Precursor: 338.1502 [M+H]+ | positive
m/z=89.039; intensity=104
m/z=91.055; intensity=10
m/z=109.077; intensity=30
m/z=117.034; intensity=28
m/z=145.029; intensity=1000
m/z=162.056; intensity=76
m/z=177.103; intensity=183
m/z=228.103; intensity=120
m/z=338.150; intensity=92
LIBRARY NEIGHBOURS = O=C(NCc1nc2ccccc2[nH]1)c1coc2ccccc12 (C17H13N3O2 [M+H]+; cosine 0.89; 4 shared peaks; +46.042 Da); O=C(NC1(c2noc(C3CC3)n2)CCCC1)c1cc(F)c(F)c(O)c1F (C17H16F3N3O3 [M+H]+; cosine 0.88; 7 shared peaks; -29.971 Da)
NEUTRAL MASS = 337.1426
CANDIDATE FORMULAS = C19H19N3O3 (+0.8 ppm), C16H23ClF3NO (+2.7 ppm), C14H20ClN7O (+3.4 ppm), C16H29Cl2NS (+9.3 ppm), C11H20FN5O6 (+9.4 ppm); 50 CHNOPSFCl formulas within 10 ppm
FORMULA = C19H19N3O3
SMILES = C1(NC(=O)c2coc3ccccc23)(c2noc(C3CC3)n2)CCCC1
INSTRUMENT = Bruker timsTOF Pro 2
COLLISION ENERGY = stepped 20/40/60 eV
CCS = 180.3
